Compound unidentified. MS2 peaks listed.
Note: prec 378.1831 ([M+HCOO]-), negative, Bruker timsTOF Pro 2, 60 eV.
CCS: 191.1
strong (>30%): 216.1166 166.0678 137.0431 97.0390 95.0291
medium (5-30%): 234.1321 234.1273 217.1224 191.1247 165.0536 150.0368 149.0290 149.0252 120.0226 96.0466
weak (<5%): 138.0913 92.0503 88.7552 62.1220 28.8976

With [M+HCOO]- as the ion type, we get M = 378.1831 - 44.9982 = 333.1849.
Even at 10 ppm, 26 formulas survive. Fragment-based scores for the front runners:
C18H24FN3O2 -1.1 ppm, 99%
C11H24FN9S -3.1 ppm, 99%
C11H21F2N9O +3.6 ppm, 99%
C16H23F4N3 +6.3 ppm, 94%
C18H27N3OS -7.8 ppm, 96%
Explained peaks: C18H24FN3O2 ties C11H24FN9S. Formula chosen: C18H24FN3O2 (-1.1 ppm, RDBE 8).
MS2 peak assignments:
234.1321 C14H17FNO-, loss of C5H8N2O3
166.0678 C9H9FNO-, loss of C10H16N2O3
150.0368 C8H5FNO-, loss of C11H20N2O3
149.0290 C8H4FNO-, loss of C11H21N2O3
97.0390 C4H5N2O-, loss of C15H20FNO3
95.0291 C6H4F-, loss of C13H21N3O4
Substructures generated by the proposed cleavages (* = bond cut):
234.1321 *CC(=O)NC(c1ccc(F)cc1)C1CCCC1
166.0678 *CC(=O)NC(*)c1ccc(F)cc1
150.0368 *C(=O)NC(*)c1ccc(F)cc1
149.0290 *C(=O)NC(*)c1ccc(F)cc1
The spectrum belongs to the C18H24FN3O2 compound O=C1CN(CC(=O)NC(c2ccc(F)cc2)C2CCCC2)CCN1.
Positional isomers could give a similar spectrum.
